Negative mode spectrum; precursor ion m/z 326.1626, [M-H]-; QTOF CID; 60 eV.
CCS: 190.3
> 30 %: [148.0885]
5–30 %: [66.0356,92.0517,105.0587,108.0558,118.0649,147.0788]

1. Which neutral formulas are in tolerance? C17H21N5O2 (+1.1 ppm), C12H22ClN9 (+3.7 ppm), C13H29NO6S (-5.1 ppm), C11H23F2N5O4 (-5.9 ppm); 30 CHNOPSFCl formulas within 10 ppm
2. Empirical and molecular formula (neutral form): C17H21N5O2
3. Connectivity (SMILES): C1CC(c2nc(C3CC3)n[nH]2)OC1CNC(=O)c1cccnc1C
